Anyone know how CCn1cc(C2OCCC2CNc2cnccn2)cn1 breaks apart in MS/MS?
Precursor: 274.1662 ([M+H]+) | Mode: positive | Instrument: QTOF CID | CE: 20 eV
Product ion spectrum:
<peaks>
108.056: 14.1 C5H6N3+
149.108: 2.1 C9H13N2+
167.118: 100.0 C9H15N2O+
179.119: 20.8 C10H15N2O+
274.167: 2.7 C14H20N5O+
</peaks>
CCS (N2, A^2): 164.1
